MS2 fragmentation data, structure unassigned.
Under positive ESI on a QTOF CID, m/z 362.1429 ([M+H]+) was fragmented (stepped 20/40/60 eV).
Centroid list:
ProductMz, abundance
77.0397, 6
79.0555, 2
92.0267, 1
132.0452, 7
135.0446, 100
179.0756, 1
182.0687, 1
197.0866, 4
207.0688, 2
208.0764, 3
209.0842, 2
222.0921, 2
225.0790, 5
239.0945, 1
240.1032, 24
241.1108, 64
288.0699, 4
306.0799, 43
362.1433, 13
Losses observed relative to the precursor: C4H8 (butene) to 306.0799. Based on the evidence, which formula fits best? C19H23NO4S. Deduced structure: c1cc(CS(=O)(=O)C(C)(C)C)cc(NC(=O)c2ccccc2OC)c1.
